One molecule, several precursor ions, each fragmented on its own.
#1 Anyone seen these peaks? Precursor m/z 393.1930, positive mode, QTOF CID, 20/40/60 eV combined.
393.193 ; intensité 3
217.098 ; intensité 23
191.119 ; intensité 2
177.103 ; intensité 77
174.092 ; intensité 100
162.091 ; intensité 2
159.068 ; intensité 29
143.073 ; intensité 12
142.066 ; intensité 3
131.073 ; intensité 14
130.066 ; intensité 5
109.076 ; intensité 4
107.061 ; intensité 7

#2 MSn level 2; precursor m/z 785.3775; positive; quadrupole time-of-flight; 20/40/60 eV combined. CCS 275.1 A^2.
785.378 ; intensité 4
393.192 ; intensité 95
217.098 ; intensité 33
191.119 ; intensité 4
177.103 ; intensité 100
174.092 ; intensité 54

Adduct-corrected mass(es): 392.1857 from 393.1930 as [M+H]+, 392.1851 from 785.3775 as [2M+H]+.
Candidate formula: C22H24N4O3
What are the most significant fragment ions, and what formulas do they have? from the [M+H]+ precursor, 217.098 C12H13N2O2+, 177.103 C10H13N2O+, 174.092 C11H12NO+, 143.073 C10H9N+, 131.073 C9H9N+
Structure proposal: c1(NC(=O)C2CC2)ccc(NC(=O)NCCc2c[nH]c3ccc(OC)cc23)cc1
